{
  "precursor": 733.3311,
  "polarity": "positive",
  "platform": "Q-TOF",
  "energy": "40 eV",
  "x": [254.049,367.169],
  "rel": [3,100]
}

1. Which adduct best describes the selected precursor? [2M+H]+
2. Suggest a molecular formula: C18H26N2O4S
3. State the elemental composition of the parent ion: C36H53N4O8S2+
4. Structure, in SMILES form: CCC1CCCCN1C(=O)c1ccc(OC)c(S(=O)(=O)NC2CC2)c1
